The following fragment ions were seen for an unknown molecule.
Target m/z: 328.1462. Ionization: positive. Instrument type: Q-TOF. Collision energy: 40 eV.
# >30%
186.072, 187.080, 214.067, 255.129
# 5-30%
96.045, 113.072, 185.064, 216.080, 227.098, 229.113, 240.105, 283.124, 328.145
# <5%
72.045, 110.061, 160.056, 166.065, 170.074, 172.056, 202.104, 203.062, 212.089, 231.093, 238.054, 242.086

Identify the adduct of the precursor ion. [M+H]+
Characteristic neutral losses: CH3NO (formamide (or NH3 + CO)) to 283.124
What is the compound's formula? C18H18FN3O2
Number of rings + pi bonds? 11
What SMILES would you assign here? NC(=O)C1CCCN1C(=O)c1cc(C2CC2)nc2ccc(F)cc12
